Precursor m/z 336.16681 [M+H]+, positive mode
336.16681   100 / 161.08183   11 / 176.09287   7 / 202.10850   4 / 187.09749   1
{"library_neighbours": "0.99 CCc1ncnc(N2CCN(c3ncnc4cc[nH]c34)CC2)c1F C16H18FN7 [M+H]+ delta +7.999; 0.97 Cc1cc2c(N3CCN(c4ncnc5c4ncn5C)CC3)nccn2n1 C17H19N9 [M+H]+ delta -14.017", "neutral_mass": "335.1607", "formula": "C16H17N9", "rdbe": "13", "smiles": "Cn1cnc2c(N3CCN(c4ncnc5cc[nH]c45)CC3)ncnc21", "instrument": "Orbitrap ID-X", "collision_energy": "NCE 20%"}
